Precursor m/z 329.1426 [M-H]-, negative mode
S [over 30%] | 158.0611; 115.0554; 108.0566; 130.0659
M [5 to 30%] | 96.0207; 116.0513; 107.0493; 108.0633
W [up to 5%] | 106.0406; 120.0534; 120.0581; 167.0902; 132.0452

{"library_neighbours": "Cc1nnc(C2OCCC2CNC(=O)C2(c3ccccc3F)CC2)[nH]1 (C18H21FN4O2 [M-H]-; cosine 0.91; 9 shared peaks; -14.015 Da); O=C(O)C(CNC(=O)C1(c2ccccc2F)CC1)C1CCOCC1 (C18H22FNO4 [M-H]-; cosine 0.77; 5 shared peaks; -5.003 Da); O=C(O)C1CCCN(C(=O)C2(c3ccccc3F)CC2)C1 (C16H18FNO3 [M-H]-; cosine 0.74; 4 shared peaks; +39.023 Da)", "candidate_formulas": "C19H23ClN2O (0.0 ppm), C18H23N2O2P (+0.5 ppm), C17H19FN4O2 (+2.0 ppm); 50 CHNOPSFCl formulas within 10 ppm", "formula": "C17H19FN4O2", "smiles": "O=C(NCC1CCOC1c1ncn[nH]1)C1(c2ccccc2F)CC1", "name": "1-(2-fluorophenyl)-N-{[(2S,3S)-2-(1H-1,2,4-triazol-5-yl)oxolan-3-yl]methyl}cyclopropane-1-carboxamide", "instrument": "Bruker timsTOF Pro 2", "collision_energy": "60 eV", "ccs": "174.3"}
